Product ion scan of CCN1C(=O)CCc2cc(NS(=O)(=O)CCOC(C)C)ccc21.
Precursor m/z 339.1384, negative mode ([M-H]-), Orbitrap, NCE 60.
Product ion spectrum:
strong (>30%): 159.056 160.064 183.011 188.095 189.103
medium (5-30%): 90.985 187.087 250.040
